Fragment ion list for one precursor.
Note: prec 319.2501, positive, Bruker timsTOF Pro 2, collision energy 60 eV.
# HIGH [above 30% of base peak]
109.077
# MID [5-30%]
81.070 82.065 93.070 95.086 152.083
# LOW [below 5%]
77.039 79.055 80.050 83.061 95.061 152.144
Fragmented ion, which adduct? [M+H]+
What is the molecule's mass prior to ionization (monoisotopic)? 318.2420
Elemental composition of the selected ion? C18H31N4O+
Annotate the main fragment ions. 152.083 C7H10N3O+; 109.077 C6H9N2+; 95.086 C7H11+; 82.065 C5H8N+; 81.070 C6H9+
Looking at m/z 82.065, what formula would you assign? C5H8N+
Name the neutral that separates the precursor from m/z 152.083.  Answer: C11H21N
Molecular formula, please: C18H30N4O
Index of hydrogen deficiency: 6
Functional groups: urea, pyrazole
Assigned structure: CC(C)C1N(C(=O)NCCc2cnn(C)c2)CC12CCCCC2
